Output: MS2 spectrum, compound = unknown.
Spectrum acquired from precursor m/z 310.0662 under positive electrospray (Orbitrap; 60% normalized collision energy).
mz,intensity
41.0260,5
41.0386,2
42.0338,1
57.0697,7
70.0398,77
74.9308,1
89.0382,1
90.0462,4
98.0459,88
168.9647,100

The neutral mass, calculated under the [M+H]+ assumption, is 310.0662 - 1.0073 = 309.0589 Da.
The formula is C12H16BrN5 (+0.1 ppm, RDBE 7).
Fragment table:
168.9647 C7H6Br+, loss of C5H11N5
98.0459 C2H4N5+, loss of C10H13Br
90.0462 C7H6+, loss of C5H11BrN5
57.0697 C4H9+, loss of C8H8BrN5; butyl cation
Pieces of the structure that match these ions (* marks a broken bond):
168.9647 *Cc1ccc(Br)cc1
90.0462 *Cc1ccc(*)cc1
57.0697 *CCCC
The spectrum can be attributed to N-(4-bromobenzyl)-2-butyl-2H-tetrazol-5-amine, C12H16BrN5, CCCCn1nnc(NCc2ccc(Br)cc2)n1.
